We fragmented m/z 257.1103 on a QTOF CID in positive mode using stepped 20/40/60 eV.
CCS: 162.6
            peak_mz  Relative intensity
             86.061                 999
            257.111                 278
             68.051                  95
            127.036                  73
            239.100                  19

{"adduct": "[M+H]+", "candidate_formulas": "C14H18ClFO (0.0 ppm), C15H16N2S (-1.5 ppm), C12H14F2N2O2 (+2.7 ppm), C10H19F2O3P (-3.8 ppm), C7H15ClF2N6 (+6.0 ppm); 17 CHNOPSFCl formulas within 10 ppm", "formula": "C12H14F2N2O2", "fragments": "127.036 C7H5F2+, 86.061 C4H8NO+, 68.051 C4H6N+", "smiles": "O=C(NCc1cc(F)cc(F)c1)C1CC(O)CN1"}
